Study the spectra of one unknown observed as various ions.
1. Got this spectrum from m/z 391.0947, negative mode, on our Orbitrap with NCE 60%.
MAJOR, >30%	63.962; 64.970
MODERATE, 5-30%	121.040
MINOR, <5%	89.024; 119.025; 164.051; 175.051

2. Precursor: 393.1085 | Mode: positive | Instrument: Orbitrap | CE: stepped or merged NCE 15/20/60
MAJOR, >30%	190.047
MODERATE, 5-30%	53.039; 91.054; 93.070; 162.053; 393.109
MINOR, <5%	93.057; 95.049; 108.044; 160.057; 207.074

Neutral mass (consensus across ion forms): 392.1020 from 391.0947 as [M-H]-, 392.1012 from 393.1085 as [M+H]+
FORMULA	C16H19F3N2O4S
FRAGMENTS	from the [M-H]- precursor, 121.040 C6H5N2O-, 119.025 C6H3N2O-, 64.970 HO2S-, 63.962 O2S-
SMILES	C1CC2(CCS1(=O)=O)CC2C(=O)NCc1ccc(OCC(F)(F)F)nc1
